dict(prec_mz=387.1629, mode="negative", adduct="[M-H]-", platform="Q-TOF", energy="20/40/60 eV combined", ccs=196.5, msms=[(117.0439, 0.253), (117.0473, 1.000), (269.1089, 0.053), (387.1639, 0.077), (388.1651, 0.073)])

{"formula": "C23H21FN4O", "fragments": "117.0439 C7H5N2-", "rdbe": "15", "smiles": "c1ccccc1CNC(=O)NC(Cn1cnc2ccccc21)c1ccc(F)cc1"}
